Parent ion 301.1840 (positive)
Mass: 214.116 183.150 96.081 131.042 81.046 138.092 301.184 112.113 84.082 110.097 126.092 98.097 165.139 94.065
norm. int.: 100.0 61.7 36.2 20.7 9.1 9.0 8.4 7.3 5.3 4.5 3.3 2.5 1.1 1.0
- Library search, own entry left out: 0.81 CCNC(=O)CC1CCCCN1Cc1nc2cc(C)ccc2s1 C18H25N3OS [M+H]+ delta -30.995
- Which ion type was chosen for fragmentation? [M+H]+
- Which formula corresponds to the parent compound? C14H22F2N4O
- Major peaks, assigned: 214.116 C10H14F2N3+; 183.150 C10H19N2O+; 138.092 C8H12NO+; 131.042 C5H5F2N2+; 112.113 C7H14N+; 110.097 C7H12N+; 96.081 C6H10N+; 84.082 C5H10N+
- Lost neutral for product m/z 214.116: C4H9NO
- Structure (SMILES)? CCNC(=O)CC1CCCCN1Cc1nccn1C(F)F
- Which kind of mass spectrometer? Bruker timsTOF Pro 2
- CE: 20/40/60 eV combined
- Collision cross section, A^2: 166.2
